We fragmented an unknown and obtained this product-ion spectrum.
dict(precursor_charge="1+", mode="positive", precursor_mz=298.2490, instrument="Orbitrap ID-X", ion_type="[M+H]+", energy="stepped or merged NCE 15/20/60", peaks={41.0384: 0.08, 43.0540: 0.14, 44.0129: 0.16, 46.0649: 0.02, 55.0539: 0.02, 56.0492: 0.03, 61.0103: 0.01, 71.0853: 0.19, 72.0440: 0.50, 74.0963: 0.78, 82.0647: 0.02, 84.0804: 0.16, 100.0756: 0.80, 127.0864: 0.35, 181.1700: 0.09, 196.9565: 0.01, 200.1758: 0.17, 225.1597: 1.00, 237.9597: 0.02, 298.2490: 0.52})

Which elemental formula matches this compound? C16H31N3O2. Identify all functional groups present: amide, urea, piperidine. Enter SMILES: CCC(CC)C(=O)N1CCC(NC(=O)N(CC)CC)CC1.
